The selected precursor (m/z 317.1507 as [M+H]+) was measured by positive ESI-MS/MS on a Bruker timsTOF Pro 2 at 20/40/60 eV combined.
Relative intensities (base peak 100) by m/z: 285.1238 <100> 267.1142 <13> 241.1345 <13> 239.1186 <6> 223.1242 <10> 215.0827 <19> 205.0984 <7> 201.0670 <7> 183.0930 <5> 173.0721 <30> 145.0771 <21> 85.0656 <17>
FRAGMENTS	285.1238 C16H17N2O3+, 215.0827 C12H11N2O2+, 173.0721 C10H9N2O+, 145.0771 C9H9N2+, 85.0656 C5H9O+
FORMULA	C17H20N2O4
GROUPS	ester, amide, methoxy, benzene ring, indole
SMILES	COC(=O)c1c(NC(=O)C2CCCCO2)c2ccccc2n1C
NAME	methyl 1-methyl-3-(oxane-2-amido)-1H-indole-2-carboxylate
